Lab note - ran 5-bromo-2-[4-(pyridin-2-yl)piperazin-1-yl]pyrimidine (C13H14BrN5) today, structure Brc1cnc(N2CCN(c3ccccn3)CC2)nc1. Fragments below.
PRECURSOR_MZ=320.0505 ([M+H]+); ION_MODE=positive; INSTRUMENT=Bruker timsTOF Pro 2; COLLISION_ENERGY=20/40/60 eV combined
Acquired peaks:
78.0342 <30.8> = C5H4N+, 121.0767 <100.0> = C7H9N2+, 147.0902 <9.1>, 157.9607 <7.3>, 199.9827 <41.5> = C6H7BrN3+, 320.0509 <66.7> = C13H15BrN5+
CCS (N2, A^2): 166.5
